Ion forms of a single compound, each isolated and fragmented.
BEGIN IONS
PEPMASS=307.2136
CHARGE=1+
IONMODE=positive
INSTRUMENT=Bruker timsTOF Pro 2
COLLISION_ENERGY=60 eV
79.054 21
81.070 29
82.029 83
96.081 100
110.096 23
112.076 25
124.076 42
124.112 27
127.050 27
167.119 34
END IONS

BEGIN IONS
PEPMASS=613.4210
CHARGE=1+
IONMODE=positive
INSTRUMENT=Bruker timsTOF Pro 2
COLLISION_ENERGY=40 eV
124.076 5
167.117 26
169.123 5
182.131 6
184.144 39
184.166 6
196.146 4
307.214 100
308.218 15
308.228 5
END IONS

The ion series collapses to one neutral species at 306.2063 from 307.2136 as [M+H]+; 306.2069 from 613.4210 as [2M+H]+.
FORMULA: C16H26N4O2
FRAGMENTS: from the [M+H]+ precursor, 167.119 C9H15N2O+; 124.076 C7H10NO+; 96.081 C6H10N+; 82.029 C4H4NO+; 81.070 C6H9+
SMILES: CCCc1ncc(CNC(=O)N2CCC3(CCN(C)C3)C2)o1
